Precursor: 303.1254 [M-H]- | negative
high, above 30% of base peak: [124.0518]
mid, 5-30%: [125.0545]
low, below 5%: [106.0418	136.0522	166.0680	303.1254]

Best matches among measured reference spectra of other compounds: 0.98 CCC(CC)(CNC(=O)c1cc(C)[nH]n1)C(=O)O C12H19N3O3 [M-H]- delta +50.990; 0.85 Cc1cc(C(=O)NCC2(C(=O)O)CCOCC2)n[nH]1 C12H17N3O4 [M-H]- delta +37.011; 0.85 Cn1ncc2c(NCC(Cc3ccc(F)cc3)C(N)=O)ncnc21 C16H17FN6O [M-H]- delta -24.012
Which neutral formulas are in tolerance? C10H17F5N4O (+1.4 ppm), C8H14F2N10O (+2.2 ppm), C15H17FN4O2 (-2.9 ppm), C10H20F4N4S (-5.9 ppm), C10H23ClF2N4S (+8.8 ppm); 34 CHNOPSFCl formulas within 10 ppm
Which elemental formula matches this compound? C15H17FN4O2
In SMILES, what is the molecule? Cc1cc(C(=O)NCC(Cc2ccc(F)cc2)C(N)=O)[nH]n1
MS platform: Bruker timsTOF Pro 2
Which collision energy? 20/40/60 eV combined
CCS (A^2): 173.1
